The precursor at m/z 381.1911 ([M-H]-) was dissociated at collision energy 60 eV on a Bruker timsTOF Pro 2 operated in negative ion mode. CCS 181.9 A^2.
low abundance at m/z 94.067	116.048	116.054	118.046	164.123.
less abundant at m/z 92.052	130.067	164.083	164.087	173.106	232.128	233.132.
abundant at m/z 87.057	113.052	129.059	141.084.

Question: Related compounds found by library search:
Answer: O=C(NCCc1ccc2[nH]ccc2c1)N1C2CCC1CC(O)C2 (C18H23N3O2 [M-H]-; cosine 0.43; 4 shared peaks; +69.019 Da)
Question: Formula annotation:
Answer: C19H25F3N4O
Question: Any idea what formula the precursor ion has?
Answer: C19H24F3N4O-
Question: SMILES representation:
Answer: CCN(Cc1ccc2[nH]ccc2c1)C(=O)NC1CCN(CC(F)(F)F)CC1
